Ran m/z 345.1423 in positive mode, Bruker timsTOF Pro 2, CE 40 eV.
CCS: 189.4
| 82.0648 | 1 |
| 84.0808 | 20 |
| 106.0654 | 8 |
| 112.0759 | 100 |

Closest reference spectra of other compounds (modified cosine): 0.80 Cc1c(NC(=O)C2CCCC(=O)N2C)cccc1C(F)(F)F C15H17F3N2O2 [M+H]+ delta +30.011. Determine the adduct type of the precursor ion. [M+H]+. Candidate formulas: C16H19F3N2O3 (+0.7 ppm), C19H21FN2OS (-2.4 ppm), C24H21Cl (+5.4 ppm), C22H17FN2O (+7.4 ppm); 71 CHNOPSFCl formulas within 10 ppm. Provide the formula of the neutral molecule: C16H19F3N2O3. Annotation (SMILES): CN1C(=O)CCCC1C(=O)Nc1ccc(COCC(F)(F)F)cc1. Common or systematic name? 1-methyl-6-oxo-N-{4-[(2,2,2-trifluoroethoxy)methyl]phenyl}piperidine-2-carboxamide.
